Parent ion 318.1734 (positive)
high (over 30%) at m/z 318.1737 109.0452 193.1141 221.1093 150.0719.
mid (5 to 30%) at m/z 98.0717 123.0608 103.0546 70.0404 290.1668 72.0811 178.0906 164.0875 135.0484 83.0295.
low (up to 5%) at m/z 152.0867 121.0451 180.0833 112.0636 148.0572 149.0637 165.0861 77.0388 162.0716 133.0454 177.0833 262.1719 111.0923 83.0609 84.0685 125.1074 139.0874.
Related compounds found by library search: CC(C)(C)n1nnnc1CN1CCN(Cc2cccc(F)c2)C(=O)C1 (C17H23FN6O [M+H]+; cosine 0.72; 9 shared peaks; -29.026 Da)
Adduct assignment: [M+H]+
Determine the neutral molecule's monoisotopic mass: 317.1652
What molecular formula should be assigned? C16H20FN5O
Main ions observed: 221.1093 C12H14FN2O+; 193.1141 C11H14FN2+; 109.0452 C7H6F+
Name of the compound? 4-[(1-ethyl-1H-1,2,3-triazol-5-yl)methyl]-1-[(3-fluorophenyl)methyl]piperazin-2-one
Proposed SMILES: CCn1nncc1CN1CCN(Cc2cccc(F)c2)C(=O)C1
Instrument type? Bruker timsTOF Pro 2
Energy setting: stepped 20/40/60 eV
CCS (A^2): 172.3
